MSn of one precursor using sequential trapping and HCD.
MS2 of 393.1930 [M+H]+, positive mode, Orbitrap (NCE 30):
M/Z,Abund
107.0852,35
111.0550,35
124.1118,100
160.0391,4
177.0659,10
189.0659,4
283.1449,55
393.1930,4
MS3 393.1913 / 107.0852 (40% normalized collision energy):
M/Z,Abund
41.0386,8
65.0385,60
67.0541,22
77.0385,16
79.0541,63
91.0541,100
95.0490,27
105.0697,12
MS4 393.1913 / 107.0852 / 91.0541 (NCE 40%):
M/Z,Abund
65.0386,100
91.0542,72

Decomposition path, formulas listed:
C22H25N4O3+, minus C14H14N4O3 gives C8H11+, minus CH4 gives C7H7+
1. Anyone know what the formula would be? C22H24N4O3
2. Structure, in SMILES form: C12CCCC1(COc1ncc(C)cn1)CN(C(=O)Cc1noc3ccccc13)C2
